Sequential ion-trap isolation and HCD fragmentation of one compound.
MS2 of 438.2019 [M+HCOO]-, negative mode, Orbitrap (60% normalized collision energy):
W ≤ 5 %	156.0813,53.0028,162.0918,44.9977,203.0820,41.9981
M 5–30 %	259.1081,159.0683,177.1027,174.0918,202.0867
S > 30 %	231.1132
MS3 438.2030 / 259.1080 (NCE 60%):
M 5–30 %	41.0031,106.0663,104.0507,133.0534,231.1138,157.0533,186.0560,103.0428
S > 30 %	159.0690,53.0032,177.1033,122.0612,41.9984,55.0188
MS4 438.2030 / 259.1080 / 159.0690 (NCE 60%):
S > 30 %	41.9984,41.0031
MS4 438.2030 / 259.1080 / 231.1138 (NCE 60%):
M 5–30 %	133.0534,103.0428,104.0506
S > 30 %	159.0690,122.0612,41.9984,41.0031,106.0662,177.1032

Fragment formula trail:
C24H28N3O5-, minus C10H13NO2 gives C14H15N2O3-, minus C4H6NO2 gives C10H9NO-
C24H28N3O5-, minus C10H13NO2 gives C14H15N2O3-, minus CO gives C13H15N2O2-
{"formula": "C23H27N3O3", "smiles": "CCc1ccccc1N1CC(C(=O)Nc2ccc(CC(=O)N(C)C)cc2)CC1=O"}
